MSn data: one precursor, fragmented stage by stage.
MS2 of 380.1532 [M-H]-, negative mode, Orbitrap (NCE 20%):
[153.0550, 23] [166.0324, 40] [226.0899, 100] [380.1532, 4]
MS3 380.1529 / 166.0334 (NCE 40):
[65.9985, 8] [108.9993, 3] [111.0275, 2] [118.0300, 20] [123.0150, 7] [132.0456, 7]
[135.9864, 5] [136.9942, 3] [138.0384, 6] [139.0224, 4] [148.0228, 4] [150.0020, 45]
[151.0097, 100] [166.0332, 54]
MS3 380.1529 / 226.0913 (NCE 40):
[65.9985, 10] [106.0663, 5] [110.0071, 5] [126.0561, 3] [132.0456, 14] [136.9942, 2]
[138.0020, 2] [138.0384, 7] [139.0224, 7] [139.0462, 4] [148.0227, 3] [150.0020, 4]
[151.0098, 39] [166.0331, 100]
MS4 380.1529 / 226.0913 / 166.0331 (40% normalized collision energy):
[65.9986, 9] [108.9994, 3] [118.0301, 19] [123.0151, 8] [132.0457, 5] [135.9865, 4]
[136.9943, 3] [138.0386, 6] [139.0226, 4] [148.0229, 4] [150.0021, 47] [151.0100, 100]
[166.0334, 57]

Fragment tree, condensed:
C19H26NO5S-, minus C11H18O4 gives C8H8NOS-
C19H26NO5S-, minus C8H10O3 gives C11H16NO2S-, minus C3H8O gives C8H8NOS-
FORMULA	C19H27NO5S
SMILES	c1(NC(=O)C2CCCCC2C(=O)O)sc(C)c(CC)c1C(=O)OC(C)C
